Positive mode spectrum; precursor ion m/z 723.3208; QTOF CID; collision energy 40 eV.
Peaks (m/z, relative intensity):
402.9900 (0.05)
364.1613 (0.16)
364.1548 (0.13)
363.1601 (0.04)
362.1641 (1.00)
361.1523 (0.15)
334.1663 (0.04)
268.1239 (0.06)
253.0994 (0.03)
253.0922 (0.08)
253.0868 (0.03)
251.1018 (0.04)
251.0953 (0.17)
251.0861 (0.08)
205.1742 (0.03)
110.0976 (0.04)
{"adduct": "[2M+H]+", "formula": "C19H24ClN3O2", "precursor_ion": "C38H49Cl2N6O4+", "fragments": "251.0953 C13H16ClN2O+; 110.0976 C7H12N+", "groups": "amide, pyridine, aryl chloride", "smiles": "O=C(NC1CCCCCN(C(=O)c2ccncc2Cl)C1)C1CC12CC2"}
